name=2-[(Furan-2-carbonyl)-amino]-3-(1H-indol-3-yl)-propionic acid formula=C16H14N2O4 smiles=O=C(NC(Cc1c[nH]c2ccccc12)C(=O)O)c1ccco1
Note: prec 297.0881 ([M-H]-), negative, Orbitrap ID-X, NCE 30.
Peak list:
+++ (> 30 %)	41.998 [CNO-],110.024 [C5H4NO2-],124.039 [C6H6NO2-],168.029 [C7H6NO4-]
++ (5–30 %)	67.018 [C4H3O-],69.034 [C4H5O-],116.050 [C8H6N-],150.018 [C7H4NO3-],185.071 [C11H9N2O-],253.097 [C15H13N2O2-],297.086 [C16H13N2O4-]
+ (≤ 5 %)	96.045 [C5H6NO-],100.003 [C3H2NO3-],136.039 [C7H6NO2-],142.065 [C10H8N-],183.055 [C11H7N2O-]
